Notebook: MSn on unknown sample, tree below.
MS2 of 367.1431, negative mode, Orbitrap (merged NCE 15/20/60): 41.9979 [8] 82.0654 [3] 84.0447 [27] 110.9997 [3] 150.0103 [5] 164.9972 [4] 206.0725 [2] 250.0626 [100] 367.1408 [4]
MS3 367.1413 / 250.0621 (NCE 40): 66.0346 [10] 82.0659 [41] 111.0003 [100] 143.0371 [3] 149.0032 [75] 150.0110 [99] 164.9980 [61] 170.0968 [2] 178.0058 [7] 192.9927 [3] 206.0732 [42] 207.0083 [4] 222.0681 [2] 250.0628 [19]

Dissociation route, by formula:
C18H24ClN2O4-, minus C5H11NO2 gives C13H13ClNO2-
1. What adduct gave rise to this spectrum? [M-H]-
2. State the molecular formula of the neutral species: C18H25ClN2O4
3. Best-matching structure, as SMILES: COC(=O)CCCNC(=O)C(CC(C)C)NC(=O)c1ccc(Cl)cc1
